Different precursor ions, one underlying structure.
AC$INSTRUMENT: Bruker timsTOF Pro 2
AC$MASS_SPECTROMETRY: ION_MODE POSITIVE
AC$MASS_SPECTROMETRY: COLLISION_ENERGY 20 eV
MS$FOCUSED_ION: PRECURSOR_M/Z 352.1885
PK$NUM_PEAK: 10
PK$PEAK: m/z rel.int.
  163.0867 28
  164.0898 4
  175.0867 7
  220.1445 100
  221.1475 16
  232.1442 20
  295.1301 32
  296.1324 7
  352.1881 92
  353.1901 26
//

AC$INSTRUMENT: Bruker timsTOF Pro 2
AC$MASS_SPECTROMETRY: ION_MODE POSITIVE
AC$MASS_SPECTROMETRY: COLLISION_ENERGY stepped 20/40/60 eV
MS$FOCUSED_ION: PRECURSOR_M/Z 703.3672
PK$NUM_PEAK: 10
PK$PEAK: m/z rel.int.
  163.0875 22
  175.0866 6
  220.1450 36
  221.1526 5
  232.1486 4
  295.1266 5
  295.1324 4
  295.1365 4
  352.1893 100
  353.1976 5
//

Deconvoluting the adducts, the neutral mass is 351.1812 from 352.1885 as [M+H]+, 351.1800 from 703.3672 as [2M+H]+.
Which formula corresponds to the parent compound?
C18H21N7O
Top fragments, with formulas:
from the [M+H]+ precursor, 295.1301 C15H15N6O+; 232.1442 C13H18N3O+; 220.1445 C12H18N3O+; 175.0867 C10H11N2O+; 163.0867 C9H11N2O+
Enter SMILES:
c1cnc(C2C(CNc3nccc(C#N)n3)CCC(=O)N2C2CC2)n1C
